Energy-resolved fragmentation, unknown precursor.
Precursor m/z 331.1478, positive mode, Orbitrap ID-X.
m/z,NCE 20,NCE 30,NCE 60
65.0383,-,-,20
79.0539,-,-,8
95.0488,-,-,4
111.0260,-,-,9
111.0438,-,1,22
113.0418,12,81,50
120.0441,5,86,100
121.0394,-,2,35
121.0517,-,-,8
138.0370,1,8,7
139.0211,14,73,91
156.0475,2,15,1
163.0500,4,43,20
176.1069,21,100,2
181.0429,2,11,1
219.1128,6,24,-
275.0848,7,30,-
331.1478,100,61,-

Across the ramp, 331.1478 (C18H23N2O2S+) is the base peak at the low end and 120.0441 (C7H6NO+) at the high end.
How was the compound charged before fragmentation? [M+H]+. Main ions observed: 275.0848 C14H15N2O2S+; 219.1128 C12H15N2O2+; 181.0429 C8H9N2OS+; 176.1069 C11H14NO+; 163.0500 C8H7N2O2+; 156.0475 C7H10NOS+; 139.0211 C7H7OS+; 120.0441 C7H6NO+. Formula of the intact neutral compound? C18H22N2O2S. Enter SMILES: Cc1scc(C(=O)NN=Cc2ccc(OCC(C)C)cc2)c1C.
